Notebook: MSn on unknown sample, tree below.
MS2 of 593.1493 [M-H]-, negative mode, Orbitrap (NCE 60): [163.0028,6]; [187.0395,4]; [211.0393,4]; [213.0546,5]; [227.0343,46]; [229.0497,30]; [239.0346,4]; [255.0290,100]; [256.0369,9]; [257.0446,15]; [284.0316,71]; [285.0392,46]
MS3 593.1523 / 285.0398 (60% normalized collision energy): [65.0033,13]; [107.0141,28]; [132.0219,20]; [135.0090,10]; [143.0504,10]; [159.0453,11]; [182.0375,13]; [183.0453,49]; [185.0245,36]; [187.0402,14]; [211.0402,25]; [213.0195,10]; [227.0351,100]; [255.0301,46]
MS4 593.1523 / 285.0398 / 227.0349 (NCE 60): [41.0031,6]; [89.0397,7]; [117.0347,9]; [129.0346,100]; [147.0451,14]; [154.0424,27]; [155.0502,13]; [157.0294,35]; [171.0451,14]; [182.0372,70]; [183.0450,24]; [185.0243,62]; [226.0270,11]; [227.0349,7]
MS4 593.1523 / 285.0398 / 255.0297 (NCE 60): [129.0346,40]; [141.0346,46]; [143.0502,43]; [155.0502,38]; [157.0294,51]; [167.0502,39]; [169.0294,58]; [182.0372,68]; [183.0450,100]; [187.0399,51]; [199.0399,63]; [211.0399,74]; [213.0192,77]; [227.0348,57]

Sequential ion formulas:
C27H29O15-, minus C12H20O9 gives C15H9O6-, minus C2H2O2 gives C13H7O4-
C27H29O15-, minus C12H20O9 gives C15H9O6-, minus CH2O gives C14H7O5-
{"formula": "C27H30O15", "np_class": "Shikimates and Phenylpropanoids; Flavonoids", "smiles": "CC1OC(OCC2OC(Oc3c(-c4ccc(O)cc4)oc4cc(O)cc(O)c4c3=O)C(O)C(O)C2O)C(O)C(O)C1O", "name": "Nicotiflorin", "reported_from": "Ginkgo biloba, Camellia sinensis, Prunus avium and 135 more"}
